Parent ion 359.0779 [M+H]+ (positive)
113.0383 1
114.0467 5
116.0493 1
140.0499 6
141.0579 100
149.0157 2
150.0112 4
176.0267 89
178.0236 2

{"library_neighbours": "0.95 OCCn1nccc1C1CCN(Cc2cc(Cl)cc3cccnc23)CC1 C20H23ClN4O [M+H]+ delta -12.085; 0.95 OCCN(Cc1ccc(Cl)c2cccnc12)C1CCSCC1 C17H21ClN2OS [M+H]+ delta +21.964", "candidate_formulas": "C19H16ClFN2S (-0.1 ppm), C12H20Cl2N2O6 (+2.2 ppm), C16H14ClF3N2O2 (+2.9 ppm); 138 CHNOPSFCl formulas within 10 ppm", "formula": "C16H14ClF3N2O2", "smiles": "O=C(O)C1CN(Cc2ccc(Cl)c3cccnc23)CC1C(F)(F)F", "name": "(3S,4S)-1-[(5-chloroquinolin-8-yl)methyl]-4-(trifluoromethyl)pyrrolidine-3-carboxylic acid", "instrument": "Bruker timsTOF Pro 2", "collision_energy": "60 eV", "ccs": "170.6"}
